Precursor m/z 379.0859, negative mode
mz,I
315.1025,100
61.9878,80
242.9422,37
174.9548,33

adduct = [M+Cl]-
formula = C14H16N8OS
groups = amide; thiophene; pyrimidine
smiles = Cc1sc(-n2cnnn2)c(C(=O)NCCNc2ncccn2)c1C
instrument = Orbitrap ID-X
collision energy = NCE 15%
